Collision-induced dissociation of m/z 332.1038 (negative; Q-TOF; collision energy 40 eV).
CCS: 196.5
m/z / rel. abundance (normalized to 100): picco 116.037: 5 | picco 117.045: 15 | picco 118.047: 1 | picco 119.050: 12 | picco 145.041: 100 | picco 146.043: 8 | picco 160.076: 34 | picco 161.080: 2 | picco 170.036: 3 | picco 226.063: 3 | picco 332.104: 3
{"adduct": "[M-H]-", "precursor_ion": "C19H14N3O3-", "fragments": "170.036 C9H4N3O-, 160.076 C10H10NO-, 145.041 C8H5N2O-, 119.050 C8H7O-, 117.045 C7H5N2-", "formula": "C19H15N3O3", "rdbe": "14", "smiles": "CC(NC(=O)c1n[nH]c2ccccc2c1=O)c1cc2ccccc2o1"}
